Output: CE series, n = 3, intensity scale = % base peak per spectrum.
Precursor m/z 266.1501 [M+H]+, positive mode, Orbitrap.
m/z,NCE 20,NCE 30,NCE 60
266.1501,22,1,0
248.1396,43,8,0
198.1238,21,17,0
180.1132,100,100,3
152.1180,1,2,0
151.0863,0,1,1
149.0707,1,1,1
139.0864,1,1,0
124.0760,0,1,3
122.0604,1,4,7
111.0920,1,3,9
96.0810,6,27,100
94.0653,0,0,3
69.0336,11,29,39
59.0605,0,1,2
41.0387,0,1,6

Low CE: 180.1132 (C9H14N3O+) most intense. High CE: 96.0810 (C6H10N+) most intense.
Fragments	248.1396 C13H18N3O2+, 198.1238 C9H16N3O2+, 180.1132 C9H14N3O+, 96.0810 C6H10N+, 69.0336 C4H5O+
Formula	C13H19N3O3
Smiles	Cc1noc(CC2(O)CCCN(C(=O)C3CC3)C2)n1
